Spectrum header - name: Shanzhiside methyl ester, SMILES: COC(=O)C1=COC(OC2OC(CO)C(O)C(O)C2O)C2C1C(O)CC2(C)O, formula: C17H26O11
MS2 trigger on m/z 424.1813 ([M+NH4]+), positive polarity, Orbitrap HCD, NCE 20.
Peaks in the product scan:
peaks = [(89.060,10,"C4H9O2+"),(133.086,12,"C6H13O3+"),(177.055,14,"C10H9O3+"),(181.086,16,"C10H13O3+"),(191.070,63,"C11H11O3+"),(209.081,100,"C11H13O4+"),(227.092,56,"C11H15O5+"),(239.149,45)]
